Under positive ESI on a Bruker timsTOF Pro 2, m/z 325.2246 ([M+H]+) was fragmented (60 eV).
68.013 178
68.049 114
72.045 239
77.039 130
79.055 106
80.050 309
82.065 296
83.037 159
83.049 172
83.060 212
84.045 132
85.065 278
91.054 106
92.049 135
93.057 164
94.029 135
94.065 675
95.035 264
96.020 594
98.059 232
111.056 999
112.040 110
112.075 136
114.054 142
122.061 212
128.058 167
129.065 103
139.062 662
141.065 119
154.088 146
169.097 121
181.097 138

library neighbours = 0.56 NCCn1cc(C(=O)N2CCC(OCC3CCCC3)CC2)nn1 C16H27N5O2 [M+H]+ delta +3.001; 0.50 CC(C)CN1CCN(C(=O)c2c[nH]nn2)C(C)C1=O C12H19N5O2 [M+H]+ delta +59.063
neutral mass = 324.2161
formula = C16H28N4O3
smiles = CCC(CC)N(CCOC)C(=O)c1cn(C2CCOCC2)nn1
name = N-(2-methoxyethyl)-1-(oxan-4-yl)-N-(pentan-3-yl)-1H-1,2,3-triazole-4-carboxamide
